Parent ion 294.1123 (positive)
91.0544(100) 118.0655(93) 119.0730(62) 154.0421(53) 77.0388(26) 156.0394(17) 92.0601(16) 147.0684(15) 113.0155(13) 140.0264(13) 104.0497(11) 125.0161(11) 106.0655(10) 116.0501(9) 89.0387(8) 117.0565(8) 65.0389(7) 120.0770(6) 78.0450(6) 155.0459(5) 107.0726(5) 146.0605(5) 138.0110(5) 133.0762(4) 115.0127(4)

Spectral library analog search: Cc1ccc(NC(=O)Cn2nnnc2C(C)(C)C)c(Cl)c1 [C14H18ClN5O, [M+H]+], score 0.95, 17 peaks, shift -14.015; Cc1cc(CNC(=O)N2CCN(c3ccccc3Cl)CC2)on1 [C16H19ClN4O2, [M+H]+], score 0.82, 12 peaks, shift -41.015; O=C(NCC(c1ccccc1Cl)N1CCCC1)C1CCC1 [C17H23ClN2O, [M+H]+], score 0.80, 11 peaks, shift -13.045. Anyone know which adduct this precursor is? [M+H]+. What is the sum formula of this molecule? C13H16ClN5O. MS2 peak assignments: 154.0421 C8H9ClN+, 140.0264 C7H7ClN+, 119.0730 C8H9N+, 118.0655 C8H8N+, 113.0155 C6H6Cl+, 104.0497 C7H6N+, 91.0544 C7H7+, 77.0388 C6H5+. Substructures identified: amide, benzene ring, aryl chloride. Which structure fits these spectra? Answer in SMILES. Cc1ccc(NC(=O)Cn2nnnc2C(C)C)c(Cl)c1. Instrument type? Bruker timsTOF Pro 2. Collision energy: 60 eV. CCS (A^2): 168.8.
